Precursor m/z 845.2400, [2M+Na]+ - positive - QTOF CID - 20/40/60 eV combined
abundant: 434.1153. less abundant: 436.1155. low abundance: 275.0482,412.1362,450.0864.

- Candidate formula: C21H21N3O4S
- Annotation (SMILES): CCOc1ccc(NC(=O)CSc2nccn(-c3ccc(OC)cc3)c2=O)cc1
